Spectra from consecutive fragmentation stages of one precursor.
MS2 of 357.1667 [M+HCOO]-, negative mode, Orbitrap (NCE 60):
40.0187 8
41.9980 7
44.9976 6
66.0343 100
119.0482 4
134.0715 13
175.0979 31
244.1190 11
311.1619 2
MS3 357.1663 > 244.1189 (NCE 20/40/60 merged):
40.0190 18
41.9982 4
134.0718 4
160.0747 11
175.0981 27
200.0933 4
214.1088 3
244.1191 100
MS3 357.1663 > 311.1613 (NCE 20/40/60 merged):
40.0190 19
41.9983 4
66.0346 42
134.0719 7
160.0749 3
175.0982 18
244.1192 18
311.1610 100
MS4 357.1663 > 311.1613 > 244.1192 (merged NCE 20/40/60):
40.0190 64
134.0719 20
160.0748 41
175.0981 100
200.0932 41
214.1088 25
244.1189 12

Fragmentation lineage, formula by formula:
C17H21N6O3- -(C5H7NO2)-> C12H14N5O-
C17H21N6O3- -(CH2O2)-> C16H19N6O- -(C4H5N)-> C12H14N5O-
{"formula": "C16H20N6O", "smiles": "Cc1nn(C)c(C)c1-c1cc(C(=O)NCCn2cccc2)[nH]n1"}
